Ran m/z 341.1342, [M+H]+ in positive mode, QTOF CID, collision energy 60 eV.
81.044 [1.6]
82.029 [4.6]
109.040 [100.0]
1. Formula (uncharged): C14H15F3N6O
2. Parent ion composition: C14H16F3N6O+
3. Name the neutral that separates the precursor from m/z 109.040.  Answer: C9H11F3N4
4. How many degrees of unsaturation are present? 9
5. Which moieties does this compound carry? amide, piperazine, pyrazole, pyrimidine, trifluoromethyl
6. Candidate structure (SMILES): C1CN(c2nccc(C(F)(F)F)n2)CCN1C(=O)c1cnn(C)c1
